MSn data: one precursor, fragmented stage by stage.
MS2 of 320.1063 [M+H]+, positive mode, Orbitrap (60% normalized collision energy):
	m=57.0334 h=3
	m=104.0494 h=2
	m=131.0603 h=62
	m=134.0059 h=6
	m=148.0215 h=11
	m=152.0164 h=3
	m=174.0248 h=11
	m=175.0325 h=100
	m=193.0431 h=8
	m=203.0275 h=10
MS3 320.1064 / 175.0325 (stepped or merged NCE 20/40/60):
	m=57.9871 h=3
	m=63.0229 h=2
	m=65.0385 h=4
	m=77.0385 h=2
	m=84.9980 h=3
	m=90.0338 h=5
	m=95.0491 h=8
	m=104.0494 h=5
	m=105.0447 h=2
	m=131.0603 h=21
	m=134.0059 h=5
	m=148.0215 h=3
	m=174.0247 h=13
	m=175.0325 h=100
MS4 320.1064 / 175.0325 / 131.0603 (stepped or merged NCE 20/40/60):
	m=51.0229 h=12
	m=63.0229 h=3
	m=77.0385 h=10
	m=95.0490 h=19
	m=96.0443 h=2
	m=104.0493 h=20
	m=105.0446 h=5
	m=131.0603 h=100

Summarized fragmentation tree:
C15H18N3O3S+, minus C6H11NO3 gives C9H7N2S+, minus CS gives C8H7N2+
Formula	C15H17N3O3S
Smiles	C(=O)(NCC1COCCO1)c1cccc(Nc2nccs2)c1
